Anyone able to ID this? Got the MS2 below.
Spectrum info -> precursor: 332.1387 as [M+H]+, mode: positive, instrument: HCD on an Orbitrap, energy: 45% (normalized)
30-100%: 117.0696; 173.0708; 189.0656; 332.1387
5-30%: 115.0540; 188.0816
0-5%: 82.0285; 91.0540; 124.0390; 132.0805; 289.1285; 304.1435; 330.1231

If [M+H]+ is correct, the neutral compound is 332.1387 - 1.0073 = 331.1314 Da.
Within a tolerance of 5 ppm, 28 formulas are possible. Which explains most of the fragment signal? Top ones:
C10H15F2N9O2 -0.8 ppm, 100%
C20H17N3O2 -2.0 ppm, 100%
C11H19FN7O2P -2.3 ppm, 100%
C12H19ClFN7O -2.8 ppm, 93%
Candidate C20H17N3O2 preferred (-2.0 ppm, RDBE 14); candidates such as C10H15F2N9O2 achieve the same coverage only with more heteroatom kinds.
Annotated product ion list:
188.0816 C10H10N3O+, loss of C10H8O
173.0708 C10H9N2O+, loss of C10H9NO
117.0696 C9H9+, loss of C11H9N3O2
115.0540 C9H7+, loss of C11H11N3O2
91.0540 C7H7+, loss of C13H11N3O2
Q: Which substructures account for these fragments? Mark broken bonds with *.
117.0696 *C1(c2ccccc2)CC1
115.0540 *C1(c2ccccc2)CC1
Best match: CCc1nc2cc(-c3noc(C4(c5ccccc5)CC4)n3)ccc2o1 [C20H17N3O2]
